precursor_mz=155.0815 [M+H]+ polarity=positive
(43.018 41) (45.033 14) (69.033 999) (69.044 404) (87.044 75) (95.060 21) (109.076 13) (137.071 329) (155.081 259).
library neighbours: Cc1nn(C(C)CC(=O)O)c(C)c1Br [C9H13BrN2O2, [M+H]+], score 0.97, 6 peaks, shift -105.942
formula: C7H10N2O2
fragments: 137.071 C7H9N2O+, 87.044 C4H7O2+, 69.044 C3H5N2+, 69.033 C4H5O+, 43.018 C2H3O+
neutral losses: H2O (water) to 137.071
rdbe: 4
name: 3-(1H-Pyrazol-1-yl)butanoic acid
smiles: CC(CC(=O)O)n1cccn1
instrument: Orbitrap ID-X
collision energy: NCE 20%
